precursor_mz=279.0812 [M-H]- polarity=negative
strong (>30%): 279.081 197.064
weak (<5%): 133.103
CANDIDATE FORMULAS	C13H16N2O3S (+1.1 ppm), C21H12O (-1.2 ppm), C11H18FO5P (+3.2 ppm), C10H14F2N2O5 (+5.0 ppm); 35 CHNOPSFCl formulas within 10 ppm
FORMULA	C13H16N2O3S
FRAGMENTS	197.064 C10H13O2S-
SMILES	CC(C)(C)c1ccccc1S(=O)(=O)Nc1ccon1
INSTRUMENT	Bruker timsTOF Pro 2
COLLISION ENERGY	20/40/60 eV combined
CCS	160.3
